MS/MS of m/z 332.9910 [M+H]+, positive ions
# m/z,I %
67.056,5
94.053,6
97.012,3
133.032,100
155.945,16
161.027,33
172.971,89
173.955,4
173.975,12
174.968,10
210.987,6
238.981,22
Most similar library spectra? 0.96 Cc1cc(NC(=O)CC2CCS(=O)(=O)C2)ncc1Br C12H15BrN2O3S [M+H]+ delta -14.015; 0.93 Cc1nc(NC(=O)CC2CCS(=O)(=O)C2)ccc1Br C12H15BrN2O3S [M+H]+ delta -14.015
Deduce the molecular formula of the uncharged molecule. C11H13BrN2O3S
In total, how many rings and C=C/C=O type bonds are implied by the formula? 6
SMILES: O=C(CC1CCS(=O)(=O)C1)Nc1ccc(Br)cn1
Which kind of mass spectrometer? Bruker timsTOF Pro 2
Which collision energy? 40 eV
Collision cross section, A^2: 164.0
